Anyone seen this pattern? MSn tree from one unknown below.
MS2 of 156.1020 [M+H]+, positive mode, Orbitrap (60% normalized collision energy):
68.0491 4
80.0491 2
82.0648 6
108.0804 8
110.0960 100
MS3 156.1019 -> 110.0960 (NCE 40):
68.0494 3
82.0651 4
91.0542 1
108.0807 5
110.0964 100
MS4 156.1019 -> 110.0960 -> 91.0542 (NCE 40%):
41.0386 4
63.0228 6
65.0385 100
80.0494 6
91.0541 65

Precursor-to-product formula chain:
C8H14NO2+ -(CH2O2)-> C7H12N+ -(H5N)-> C7H7+
1. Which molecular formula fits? C8H13NO2
2. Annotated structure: C12(C(=O)O)CCCN1CCC2
